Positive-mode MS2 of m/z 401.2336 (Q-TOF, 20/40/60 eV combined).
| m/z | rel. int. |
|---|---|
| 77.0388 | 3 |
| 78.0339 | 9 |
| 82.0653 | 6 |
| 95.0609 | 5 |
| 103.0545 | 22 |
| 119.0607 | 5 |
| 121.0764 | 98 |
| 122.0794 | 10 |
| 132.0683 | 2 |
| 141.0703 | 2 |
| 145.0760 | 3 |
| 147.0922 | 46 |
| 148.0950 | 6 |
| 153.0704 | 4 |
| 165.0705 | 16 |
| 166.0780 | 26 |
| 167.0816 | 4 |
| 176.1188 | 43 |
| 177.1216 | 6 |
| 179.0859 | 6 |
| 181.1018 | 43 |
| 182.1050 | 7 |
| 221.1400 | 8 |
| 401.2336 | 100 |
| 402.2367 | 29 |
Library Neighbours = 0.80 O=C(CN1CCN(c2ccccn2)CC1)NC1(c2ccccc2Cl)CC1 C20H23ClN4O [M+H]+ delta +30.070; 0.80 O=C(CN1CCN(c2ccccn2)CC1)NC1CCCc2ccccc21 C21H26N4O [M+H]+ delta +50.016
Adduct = [M+H]+
Neutral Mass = 400.2263
Formula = C25H28N4O
Fragments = 221.1400 C11H17N4O+, 181.1018 C14H13+, 179.0859 C14H11+, 176.1188 C10H14N3+, 147.0922 C9H11N2+, 121.0764 C7H9N2+, 103.0545 C8H7+, 78.0339 C5H4N+
Groups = amide, tertiary amine, benzene ring, pyridine, piperazine
Smiles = O=C(CN1CCN(c2ccccn2)CC1)NC(Cc1ccccc1)c1ccccc1
